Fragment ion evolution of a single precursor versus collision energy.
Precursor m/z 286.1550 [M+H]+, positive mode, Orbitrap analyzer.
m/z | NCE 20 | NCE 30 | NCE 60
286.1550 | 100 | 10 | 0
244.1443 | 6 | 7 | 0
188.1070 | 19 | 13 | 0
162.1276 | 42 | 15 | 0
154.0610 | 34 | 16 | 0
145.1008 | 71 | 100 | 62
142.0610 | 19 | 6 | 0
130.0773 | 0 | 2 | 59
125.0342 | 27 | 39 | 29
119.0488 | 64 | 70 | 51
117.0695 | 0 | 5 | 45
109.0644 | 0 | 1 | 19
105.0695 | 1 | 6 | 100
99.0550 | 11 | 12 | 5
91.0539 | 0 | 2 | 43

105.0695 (C8H9+) becomes the base peak at high energy, while 286.1550 (C16H20N3O2+) holds that role at low energy.
Question: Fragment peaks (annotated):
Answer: 188.1070 C12H14NO+; 162.1276 C11H16N+; 154.0610 C6H8N3O2+; 145.1008 C11H13+; 142.0610 C5H8N3O2+; 130.0773 C10H10+; 125.0342 C5H5N2O2+; 117.0695 C9H9+
Question: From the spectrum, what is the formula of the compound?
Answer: C16H19N3O2
Question: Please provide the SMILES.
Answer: c1ccc(C)c(C2CCN(C(=O)Nc3cc(C)on3)C2)c1
